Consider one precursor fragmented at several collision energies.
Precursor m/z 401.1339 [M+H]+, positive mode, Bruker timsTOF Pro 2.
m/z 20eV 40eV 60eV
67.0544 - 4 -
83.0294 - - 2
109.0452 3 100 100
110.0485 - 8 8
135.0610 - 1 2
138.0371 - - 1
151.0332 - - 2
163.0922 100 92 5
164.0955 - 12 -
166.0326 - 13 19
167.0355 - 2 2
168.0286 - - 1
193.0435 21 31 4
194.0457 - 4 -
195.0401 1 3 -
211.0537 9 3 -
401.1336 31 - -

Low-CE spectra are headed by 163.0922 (C11H12F+); high-CE spectra are headed by 109.0452 (C7H6F+).
Question: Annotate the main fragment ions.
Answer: 193.0435 C9H9N2OS+; 163.0922 C11H12F+; 109.0452 C7H6F+
Question: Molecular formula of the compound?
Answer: C21H21FN2O3S
Question: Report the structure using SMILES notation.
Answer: Cc1sc2nc(COC(=O)C3(c4ccccc4F)CCCC3)[nH]c(=O)c2c1C
